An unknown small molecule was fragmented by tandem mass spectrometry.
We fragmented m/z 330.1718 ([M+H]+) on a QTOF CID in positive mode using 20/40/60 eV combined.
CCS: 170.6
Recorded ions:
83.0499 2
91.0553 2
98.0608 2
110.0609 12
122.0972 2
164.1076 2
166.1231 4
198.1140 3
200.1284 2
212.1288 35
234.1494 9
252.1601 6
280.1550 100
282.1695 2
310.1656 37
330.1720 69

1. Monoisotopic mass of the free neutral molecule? 329.1639
2. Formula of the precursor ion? C16H25FNO5+
3. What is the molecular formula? C16H24FNO5
4. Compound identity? (2R,5S)-5-[1-(4-fluorooxane-4-carbonyl)piperidin-4-yl]oxolane-2-carboxylic acid
5. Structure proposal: O=C(O)C1CCC(C2CCN(C(=O)C3(F)CCOCC3)CC2)O1
